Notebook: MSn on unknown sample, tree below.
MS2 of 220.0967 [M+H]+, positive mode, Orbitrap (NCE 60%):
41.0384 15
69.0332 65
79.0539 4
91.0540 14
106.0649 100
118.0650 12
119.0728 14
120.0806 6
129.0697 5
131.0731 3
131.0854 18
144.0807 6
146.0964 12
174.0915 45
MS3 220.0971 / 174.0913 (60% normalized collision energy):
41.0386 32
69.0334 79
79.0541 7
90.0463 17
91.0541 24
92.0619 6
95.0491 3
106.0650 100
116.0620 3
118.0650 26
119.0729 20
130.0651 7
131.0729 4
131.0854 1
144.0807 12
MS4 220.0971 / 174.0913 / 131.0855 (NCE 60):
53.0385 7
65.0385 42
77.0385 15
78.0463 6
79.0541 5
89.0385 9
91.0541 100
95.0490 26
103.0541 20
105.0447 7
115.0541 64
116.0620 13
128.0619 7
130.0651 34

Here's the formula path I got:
C12H14NO3+, minus CH2O2 gives C11H12NO+, minus CHNO gives C10H11+
Empirical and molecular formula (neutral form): C12H13NO3. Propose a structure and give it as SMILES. C(C(=O)O)c1ccc(N2CCCC2=O)cc1.
